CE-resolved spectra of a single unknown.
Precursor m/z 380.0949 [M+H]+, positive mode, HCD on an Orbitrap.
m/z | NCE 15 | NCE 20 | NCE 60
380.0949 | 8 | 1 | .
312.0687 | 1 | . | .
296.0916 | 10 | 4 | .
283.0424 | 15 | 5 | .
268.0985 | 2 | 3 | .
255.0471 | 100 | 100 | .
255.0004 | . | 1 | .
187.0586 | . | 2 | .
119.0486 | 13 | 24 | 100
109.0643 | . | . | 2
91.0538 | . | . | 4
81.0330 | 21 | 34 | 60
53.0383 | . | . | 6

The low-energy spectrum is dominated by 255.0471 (C15H11O2S+), the high-energy spectrum by 119.0486 (C8H7O+).
Question: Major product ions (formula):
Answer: 283.0424 C16H11O3S+, 255.0471 C15H11O2S+, 119.0486 C8H7O+, 81.0330 C5H5O+
Question: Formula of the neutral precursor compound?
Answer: C21H17NO4S
Question: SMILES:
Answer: c1ccc(C2C(=C(O)c3ccc(C)cc3)C(=O)C(=O)N2Cc2ccco2)s1
